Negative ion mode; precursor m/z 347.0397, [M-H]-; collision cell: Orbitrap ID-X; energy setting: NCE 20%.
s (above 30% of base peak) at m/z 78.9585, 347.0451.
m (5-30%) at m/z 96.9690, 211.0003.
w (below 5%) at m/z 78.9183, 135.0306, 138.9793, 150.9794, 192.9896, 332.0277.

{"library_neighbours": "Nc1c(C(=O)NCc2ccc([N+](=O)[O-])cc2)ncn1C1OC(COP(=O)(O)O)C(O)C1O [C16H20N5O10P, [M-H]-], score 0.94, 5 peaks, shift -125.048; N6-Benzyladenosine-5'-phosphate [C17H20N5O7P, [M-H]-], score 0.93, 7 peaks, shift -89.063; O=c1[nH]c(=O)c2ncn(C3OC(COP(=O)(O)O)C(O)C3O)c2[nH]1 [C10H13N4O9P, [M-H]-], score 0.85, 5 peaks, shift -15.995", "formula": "C10H13N4O8P", "fragments": "150.9794 C3H4O5P-, 135.0306 C5H3N4O-, 96.9690 H2O4P-, 78.9585 O3P-", "diagnostic_ions": "96.9690 = dihydrogen phosphate, 78.9585 = metaphosphate", "np_class": "Carbohydrates / Nucleosides / Purine nucleos(t)ides", "name": "IMP", "smiles": "O=c1nc[nH]c2c1ncn2C1OC(COP(=O)(O)O)C(O)C1O", "reported_from": "Homo sapiens, Caenorhabditis elegans, Escherichia coli"}
